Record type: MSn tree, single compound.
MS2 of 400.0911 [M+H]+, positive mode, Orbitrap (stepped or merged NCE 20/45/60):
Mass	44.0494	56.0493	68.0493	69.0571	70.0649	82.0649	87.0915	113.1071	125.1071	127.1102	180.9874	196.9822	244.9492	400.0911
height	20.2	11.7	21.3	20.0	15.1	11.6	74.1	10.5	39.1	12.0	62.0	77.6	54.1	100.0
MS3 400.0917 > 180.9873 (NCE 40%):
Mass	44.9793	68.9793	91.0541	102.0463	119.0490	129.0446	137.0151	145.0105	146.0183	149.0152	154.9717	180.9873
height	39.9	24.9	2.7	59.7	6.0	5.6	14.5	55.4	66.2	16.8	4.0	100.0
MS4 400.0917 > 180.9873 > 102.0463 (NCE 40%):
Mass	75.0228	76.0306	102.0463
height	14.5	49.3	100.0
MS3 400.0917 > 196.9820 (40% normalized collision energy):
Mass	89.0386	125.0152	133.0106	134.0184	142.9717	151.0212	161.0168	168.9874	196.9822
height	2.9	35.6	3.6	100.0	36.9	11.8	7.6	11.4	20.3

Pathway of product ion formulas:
C17H23ClN3O2S2+ -(C8H17N3O2S)-> C9H6ClS+
Identify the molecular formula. C17H22ClN3O2S2. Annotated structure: c1(Cl)ccc2sc(C)c(S(=O)(=O)N3CCC(N4CCNCC4)C3)c2c1.
